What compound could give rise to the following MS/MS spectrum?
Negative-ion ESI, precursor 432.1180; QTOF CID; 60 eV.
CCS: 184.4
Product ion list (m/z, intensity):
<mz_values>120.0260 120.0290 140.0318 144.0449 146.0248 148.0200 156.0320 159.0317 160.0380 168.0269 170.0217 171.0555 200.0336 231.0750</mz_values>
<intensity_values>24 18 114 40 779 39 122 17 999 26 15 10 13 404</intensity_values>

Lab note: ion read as [M-H]-, so M = 432.1180 + 1.0073 = 433.1253 Da.
Mass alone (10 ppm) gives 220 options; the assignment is C21H18F3N3O4, error +0.8 ppm, RDBE 13.
Given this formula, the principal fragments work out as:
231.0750 C10H10F3N2O-, loss of C11H7NO3
160.0380 C7H5F3N-, loss of C14H12N2O4
148.0200 C8H3FNO-, loss of C13H14F2N2O3
146.0248 C8H4NO2-, loss of C13H13F3N2O2
144.0449 C9H6NO-, loss of C12H11F3N2O3
140.0318 C7H4F2N-, loss of C14H13FN2O4
Substructure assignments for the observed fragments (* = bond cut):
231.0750 *N(C)CC(=O)Nc1ccccc1C(F)(F)F
160.0380 *Nc1ccccc1C(F)(F)F
146.0248 *N1C(=O)c2ccccc2C1=O
Spectrum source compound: CC(C(=O)N(C)CC(=O)Nc1ccccc1C(F)(F)F)N1C(=O)c2ccccc2C1=O, C21H18F3N3O4.
